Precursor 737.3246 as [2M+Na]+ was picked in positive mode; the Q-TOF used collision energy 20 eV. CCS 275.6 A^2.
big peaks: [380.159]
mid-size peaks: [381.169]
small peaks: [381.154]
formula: C17H22F3N3O2
